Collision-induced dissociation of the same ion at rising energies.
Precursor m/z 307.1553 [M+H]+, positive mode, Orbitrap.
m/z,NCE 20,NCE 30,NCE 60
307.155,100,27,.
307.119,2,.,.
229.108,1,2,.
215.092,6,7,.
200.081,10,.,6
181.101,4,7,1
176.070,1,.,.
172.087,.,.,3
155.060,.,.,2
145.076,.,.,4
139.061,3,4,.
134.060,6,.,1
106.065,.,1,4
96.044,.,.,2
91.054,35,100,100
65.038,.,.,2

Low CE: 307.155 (C18H19N4O+) most intense. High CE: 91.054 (C7H7+) most intense.
FRAGMENTS	200.081 C11H10N3O+; 91.054 C7H7+
FORMULA	C18H18N4O
SMILES	Nc1cc(=O)nc(N(Cc2ccccc2)Cc2ccccc2)[nH]1
